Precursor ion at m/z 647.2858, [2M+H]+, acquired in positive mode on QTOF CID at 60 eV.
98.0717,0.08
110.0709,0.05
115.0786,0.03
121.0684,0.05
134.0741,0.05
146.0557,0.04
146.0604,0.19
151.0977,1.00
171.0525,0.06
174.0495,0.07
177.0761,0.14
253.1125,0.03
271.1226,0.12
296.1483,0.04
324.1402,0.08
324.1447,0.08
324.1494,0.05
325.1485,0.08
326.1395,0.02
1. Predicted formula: C17H17N5O2
2. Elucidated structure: c1(NC(=O)Cc2ccc3c(c2)NC(=O)C3)cc(C)nn1CCC#N
